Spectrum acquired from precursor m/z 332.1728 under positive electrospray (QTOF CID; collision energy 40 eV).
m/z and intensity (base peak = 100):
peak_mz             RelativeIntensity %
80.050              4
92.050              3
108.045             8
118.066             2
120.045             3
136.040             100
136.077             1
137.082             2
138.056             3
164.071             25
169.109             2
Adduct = [M+H]+
Precursor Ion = C16H22N5O3+
Formula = C16H21N5O3
Smiles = CCOc1nc(C)ccc1C(=O)N1CC(OC)C(c2c[nH]nn2)C1
